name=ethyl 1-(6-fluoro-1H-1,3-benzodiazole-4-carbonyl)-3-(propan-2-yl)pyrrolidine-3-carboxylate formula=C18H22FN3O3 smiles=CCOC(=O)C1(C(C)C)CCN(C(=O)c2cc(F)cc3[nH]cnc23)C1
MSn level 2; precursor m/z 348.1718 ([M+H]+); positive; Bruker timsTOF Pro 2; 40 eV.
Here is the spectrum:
[135.036] 99, [163.031] 1000, [181.042] 20
